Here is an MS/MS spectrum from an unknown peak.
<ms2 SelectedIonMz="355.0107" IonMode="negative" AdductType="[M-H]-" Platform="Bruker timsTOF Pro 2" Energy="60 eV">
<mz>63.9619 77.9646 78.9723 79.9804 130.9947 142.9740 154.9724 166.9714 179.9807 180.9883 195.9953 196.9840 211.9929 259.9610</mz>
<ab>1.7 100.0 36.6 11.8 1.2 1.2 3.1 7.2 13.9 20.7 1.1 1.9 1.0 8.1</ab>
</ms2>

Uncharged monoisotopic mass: 356.0168
Which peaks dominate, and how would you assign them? 259.9610 C9H7ClNO2S2-; 180.9883 C9H6ClS-; 179.9807 C9H5ClS-; 79.9804 H2NO2S-; 77.9646 NO2S-
m/z 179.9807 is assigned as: C9H5ClS-
Which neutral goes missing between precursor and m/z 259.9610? C4H5N3
Best-fit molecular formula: C13H13ClN4O2S2
Deduced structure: Cc1sc2ccc(Cl)cc2c1S(=O)(=O)NC(C)c1nc[nH]n1
